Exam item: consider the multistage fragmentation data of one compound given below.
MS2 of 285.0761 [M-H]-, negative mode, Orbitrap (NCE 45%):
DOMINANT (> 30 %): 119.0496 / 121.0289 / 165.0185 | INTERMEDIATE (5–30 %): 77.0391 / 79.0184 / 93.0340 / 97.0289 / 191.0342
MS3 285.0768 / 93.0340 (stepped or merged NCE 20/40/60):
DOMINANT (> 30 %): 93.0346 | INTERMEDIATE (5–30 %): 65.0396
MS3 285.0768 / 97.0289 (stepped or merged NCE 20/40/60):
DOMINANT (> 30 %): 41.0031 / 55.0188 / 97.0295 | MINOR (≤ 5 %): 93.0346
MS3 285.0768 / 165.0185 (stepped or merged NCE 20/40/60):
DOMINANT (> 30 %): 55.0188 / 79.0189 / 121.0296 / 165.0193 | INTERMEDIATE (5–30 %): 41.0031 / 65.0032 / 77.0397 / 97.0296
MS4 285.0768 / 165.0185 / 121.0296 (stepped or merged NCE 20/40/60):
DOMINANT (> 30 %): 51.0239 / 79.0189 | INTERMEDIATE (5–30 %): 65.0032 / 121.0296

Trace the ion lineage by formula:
C16H13O5-, minus C10H8O4 gives C6H5O-
C16H13O5-, minus C11H8O3 gives C5H5O2-
C16H13O5-, minus C8H8O gives C8H5O4-, minus CO2 gives C7H5O2-
Q: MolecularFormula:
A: C16H14O5
Q: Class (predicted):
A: Phenylpropanoids and polyketides > Flavonoids
Q: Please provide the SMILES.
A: Cc1c(O)cc2c(c1O)C(=O)CC(c1ccc(O)cc1)O2
Q: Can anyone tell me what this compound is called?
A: Poriol
